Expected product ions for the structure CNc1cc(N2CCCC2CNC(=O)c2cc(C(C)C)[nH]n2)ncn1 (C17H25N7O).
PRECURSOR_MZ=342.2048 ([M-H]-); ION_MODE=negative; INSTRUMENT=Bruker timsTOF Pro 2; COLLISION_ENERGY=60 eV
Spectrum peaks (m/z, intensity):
W (<5%): 119.0491; 132.0575; 161.0842; 162.1020
M (5-30%): 81.0450; 93.0454; 96.0574; 108.0435; 118.0417; 134.0725; 135.0667; 152.0929
S (>30%): 94.0537; 109.0773; 123.0674
